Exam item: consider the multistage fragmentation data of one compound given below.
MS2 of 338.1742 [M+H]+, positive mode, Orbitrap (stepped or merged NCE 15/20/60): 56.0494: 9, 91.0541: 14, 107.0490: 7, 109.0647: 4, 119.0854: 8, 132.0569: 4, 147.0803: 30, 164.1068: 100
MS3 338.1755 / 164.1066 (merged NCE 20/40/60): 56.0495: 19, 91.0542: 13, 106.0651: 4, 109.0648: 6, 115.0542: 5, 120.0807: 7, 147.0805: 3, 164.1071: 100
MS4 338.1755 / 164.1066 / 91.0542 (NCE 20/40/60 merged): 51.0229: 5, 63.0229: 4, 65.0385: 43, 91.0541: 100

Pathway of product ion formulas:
C21H24NO3+, minus C11H10O2 gives C10H14NO+, minus C3H7NO gives C7H7+
formula	C21H23NO3
smiles	COc1cccc(C2(NC(=O)C3CCCc4c(O)cccc43)CC2)c1
